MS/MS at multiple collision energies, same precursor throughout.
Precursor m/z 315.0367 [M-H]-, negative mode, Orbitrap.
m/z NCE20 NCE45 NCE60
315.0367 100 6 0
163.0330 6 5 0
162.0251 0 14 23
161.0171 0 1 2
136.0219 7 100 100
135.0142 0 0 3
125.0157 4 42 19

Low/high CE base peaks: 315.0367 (C16H12ClN2OS-) / 136.0219 (C7H6NS-).
1. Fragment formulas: 162.0251 C8H6N2S-; 136.0219 C7H6NS-; 125.0157 C7H6Cl-
2. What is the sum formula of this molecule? C16H13ClN2OS
3. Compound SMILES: N#Cc1c(NC(=O)Cc2ccc(Cl)cc2)sc2c1CCC2
